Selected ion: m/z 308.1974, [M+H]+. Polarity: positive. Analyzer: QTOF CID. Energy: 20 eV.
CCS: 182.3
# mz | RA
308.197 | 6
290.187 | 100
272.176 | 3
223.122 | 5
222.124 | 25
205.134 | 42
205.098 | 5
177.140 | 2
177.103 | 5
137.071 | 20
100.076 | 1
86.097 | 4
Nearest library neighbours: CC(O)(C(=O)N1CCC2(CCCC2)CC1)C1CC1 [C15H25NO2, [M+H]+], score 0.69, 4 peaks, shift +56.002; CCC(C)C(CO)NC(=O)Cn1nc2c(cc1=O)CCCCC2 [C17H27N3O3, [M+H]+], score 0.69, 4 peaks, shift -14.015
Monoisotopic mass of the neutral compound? 307.1896
Which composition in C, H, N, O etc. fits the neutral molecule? C16H25N3O3
Main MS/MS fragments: 290.187 C16H24N3O2+, 222.124 C11H16N3O2+, 205.134 C12H17N2O+, 205.098 C11H13N2O2+, 177.103 C10H13N2O+, 137.071 C7H9N2O+, 86.097 C5H12N+
Key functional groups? amide, alcohol, tertiary amine, pyridine, morpholine
Proposed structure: CC(NC(=O)c1ccc(CN2CCOCC2)cn1)C(C)(C)O
Substance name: N-[(2S)-3-hydroxy-3-methylbutan-2-yl]-5-[(morpholin-4-yl)methyl]pyridine-2-carboxamide
